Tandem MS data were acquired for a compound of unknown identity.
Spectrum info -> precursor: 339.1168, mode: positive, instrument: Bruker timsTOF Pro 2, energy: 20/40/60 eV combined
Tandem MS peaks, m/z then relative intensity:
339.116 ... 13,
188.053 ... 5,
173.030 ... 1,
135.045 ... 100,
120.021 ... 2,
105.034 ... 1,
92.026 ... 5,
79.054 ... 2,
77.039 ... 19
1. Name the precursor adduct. [M+H]+
2. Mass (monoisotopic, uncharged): 338.1089
3. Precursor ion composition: C19H19N2O2S+
4. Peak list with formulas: 188.053 C11H10NS+; 135.045 C8H7O2+; 92.026 C6H4O+; 77.039 C6H5+
5. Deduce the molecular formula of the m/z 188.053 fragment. C11H10NS+
6. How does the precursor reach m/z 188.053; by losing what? C8H9NO2
7. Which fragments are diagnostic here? 135.045 = methylenedioxybenzyl or methoxybenzoyl; 77.039 = phenyl
8. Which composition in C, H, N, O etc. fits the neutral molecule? C19H18N2O2S
9. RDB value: 12
10. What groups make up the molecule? amide, methoxy, benzene ring, pyrrolidine, thiazole
11. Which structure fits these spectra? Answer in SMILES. COc1ccccc1C(=O)N1CCCC1c1nc2ccccc2s1
12. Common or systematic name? 2-[1-(2-methoxybenzoyl)pyrrolidin-2-yl]-1,3-benzothiazole
